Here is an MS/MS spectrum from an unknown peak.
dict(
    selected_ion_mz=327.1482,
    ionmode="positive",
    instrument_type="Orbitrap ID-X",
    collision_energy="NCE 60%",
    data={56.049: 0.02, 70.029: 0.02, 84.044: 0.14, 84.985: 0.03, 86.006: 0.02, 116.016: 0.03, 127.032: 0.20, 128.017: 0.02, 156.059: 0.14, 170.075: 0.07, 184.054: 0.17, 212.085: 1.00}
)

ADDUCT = [M+H]+
NEUTRAL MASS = 326.1413
PRECURSOR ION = C14H23N4O3S+
FRAGMENTS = 212.085 C9H14N3OS+, 184.054 C7H10N3OS+, 156.059 C6H10N3S+, 127.032 C5H7N2S+, 84.044 C4H6NO+
FORMULA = C14H22N4O3S
RDBE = 6
GROUPS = amide; aniline nitrogen; morpholine
SMILES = CC(C)c1nnc(N2CCOC(C(=O)N3CCOCC3)C2)s1
